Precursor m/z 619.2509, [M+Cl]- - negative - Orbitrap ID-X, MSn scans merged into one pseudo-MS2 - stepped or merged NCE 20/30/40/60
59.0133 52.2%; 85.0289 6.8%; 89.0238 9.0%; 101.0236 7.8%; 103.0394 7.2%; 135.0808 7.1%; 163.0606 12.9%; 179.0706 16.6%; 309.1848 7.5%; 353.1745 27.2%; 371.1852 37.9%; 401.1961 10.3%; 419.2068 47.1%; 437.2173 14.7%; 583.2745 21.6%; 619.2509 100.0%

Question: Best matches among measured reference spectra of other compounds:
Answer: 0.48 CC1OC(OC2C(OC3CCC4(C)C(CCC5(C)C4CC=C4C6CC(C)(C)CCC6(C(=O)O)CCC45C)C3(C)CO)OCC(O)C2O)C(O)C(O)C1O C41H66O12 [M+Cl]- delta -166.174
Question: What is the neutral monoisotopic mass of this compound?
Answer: 584.2833
Question: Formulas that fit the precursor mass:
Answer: C29H44O12 (-3.0 ppm), C31H47ClFO5P (-3.2 ppm), C21H46ClFN4O11 (-3.5 ppm), C21H39ClF6N8O2 (+4.5 ppm); 220 CHNOPSFCl formulas within 5 ppm
Question: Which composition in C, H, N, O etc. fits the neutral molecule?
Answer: C29H44O12
Question: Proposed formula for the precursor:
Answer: C29H44ClO12-
Question: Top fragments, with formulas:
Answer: 583.2745 C29H43O12-; 419.2068 C23H31O7-; 59.0133 C2H3O2-
Question: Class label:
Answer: Steroid lactones
Question: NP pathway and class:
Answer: Terpenoids; Steroids
Question: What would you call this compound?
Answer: ouabain
Question: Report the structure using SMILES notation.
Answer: C1C(OC2OC(C)C(O)C(O)C2O)CC(O)C2(CO)C3C(O)CC4(C)C(C5=CC(=O)OC5)CCC4(O)C3CCC12O
Question: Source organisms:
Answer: Strophanthus kombe, Strophanthus gratus, Acokanthera schimperi, Acokanthera oppositifolia
